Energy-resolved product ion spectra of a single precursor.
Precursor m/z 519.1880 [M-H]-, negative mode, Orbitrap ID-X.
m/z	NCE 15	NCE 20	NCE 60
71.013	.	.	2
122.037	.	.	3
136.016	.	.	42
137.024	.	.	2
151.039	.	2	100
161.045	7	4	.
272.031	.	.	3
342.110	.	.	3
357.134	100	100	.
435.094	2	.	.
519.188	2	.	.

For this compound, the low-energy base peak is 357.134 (C20H21O6-) and the high-energy base peak is 151.039 (C8H7O3-).
{"fragments": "357.134 C20H21O6-, 151.039 C8H7O3-, 136.016 C7H4O3-", "formula": "C26H32O11", "class": "Lignans, neolignans and related compounds > Lignan glycosides", "np_class": "Shikimates and Phenylpropanoids; Lignans", "name": "Epipinoresinol-4'-O-|A-D-glucoside", "smiles": "C1(O)C(Oc2ccc(C3OCC4C(c5ccc(O)c(OC)c5)OCC34)cc2OC)OC(CO)C(O)C1O", "reported_from": "Cistanche tubulosa, Cistanche phelypaea, Balanophora japonica, among others"}
